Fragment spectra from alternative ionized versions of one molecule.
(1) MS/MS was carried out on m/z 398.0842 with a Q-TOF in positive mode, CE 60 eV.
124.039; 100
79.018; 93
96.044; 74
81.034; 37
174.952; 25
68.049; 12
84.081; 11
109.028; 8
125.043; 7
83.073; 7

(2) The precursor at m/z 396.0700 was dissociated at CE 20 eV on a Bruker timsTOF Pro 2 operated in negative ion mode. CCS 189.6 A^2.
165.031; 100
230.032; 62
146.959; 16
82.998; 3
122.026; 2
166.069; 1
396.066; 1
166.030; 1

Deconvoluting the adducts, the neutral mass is 397.0769 from 398.0842 as [M+H]+, 397.0773 from 396.0700 as [M-H]-.
- what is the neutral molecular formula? C16H19N3O5S2
- Give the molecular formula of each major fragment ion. from the [M-H]- precursor, 230.032 C9H12NO2S2-, 165.031 C7H5N2O3-, 146.959 C4H3O2S2-
- Give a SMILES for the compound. NC(=O)c1ccc(CNC(=O)c2sccc2S(=O)(=O)N2CCCCC2)o1
